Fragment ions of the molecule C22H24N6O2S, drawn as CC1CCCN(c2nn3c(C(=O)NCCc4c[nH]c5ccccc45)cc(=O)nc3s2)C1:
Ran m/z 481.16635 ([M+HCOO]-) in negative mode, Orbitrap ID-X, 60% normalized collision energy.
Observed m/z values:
[
(41.99800) 22
(44.99765) 3
(57.97507) 100
(128.02805) 10
]
